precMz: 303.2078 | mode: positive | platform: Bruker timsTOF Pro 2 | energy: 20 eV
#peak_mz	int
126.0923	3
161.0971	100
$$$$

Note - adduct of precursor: [M+H]+. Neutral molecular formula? C18H26N2O2. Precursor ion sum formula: C18H27N2O2+. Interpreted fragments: 161.0971 C11H13O+. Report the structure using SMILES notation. COc1ccc(C(NC(=O)N(C(C)C)C2CC2)C2CC2)cc1.
